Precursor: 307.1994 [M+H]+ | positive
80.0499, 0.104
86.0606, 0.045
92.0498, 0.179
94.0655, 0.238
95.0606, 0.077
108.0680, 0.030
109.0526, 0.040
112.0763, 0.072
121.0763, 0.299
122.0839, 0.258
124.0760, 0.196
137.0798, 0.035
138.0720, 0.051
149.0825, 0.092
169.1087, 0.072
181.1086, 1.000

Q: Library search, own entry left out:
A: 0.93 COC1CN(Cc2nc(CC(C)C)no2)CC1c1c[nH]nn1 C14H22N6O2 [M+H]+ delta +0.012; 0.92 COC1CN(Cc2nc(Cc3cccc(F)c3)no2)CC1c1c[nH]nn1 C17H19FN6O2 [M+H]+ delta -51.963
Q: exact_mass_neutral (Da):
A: 306.1917
Q: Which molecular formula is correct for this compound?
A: C13H22N8O
Q: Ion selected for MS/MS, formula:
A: C13H23N8O+
Q: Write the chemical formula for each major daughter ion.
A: 181.1086 C8H13N4O+, 94.0655 C6H8N+, 92.0498 C6H6N+
Q: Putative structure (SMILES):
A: COC1CN(Cc2nnnn2C(C)(C)C)CC1c1c[nH]nn1
Q: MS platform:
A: Bruker timsTOF Pro 2
Q: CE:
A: 40 eV
Q: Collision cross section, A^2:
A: 174.8
